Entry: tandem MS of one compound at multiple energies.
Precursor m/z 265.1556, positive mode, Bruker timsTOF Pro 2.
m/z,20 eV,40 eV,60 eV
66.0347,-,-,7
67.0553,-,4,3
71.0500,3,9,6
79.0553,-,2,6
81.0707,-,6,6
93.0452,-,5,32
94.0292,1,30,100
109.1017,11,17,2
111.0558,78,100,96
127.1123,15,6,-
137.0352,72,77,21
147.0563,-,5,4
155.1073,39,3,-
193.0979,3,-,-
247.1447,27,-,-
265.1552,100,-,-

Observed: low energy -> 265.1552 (C14H21N2O3+) base peak; high energy -> 94.0292 (C5H4NO+) base peak.
Adduct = [M+H]+
Fragments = 247.1447 C14H19N2O2+; 155.1073 C9H15O2+; 137.0352 C6H5N2O2+; 127.1123 C8H15O+; 111.0558 C5H7N2O+; 109.1017 C8H13+; 94.0292 C5H4NO+; 93.0452 C5H5N2+
Formula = C14H20N2O3
Smiles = CC(C)C1OCCCC1C(=O)Nc1ncccc1O
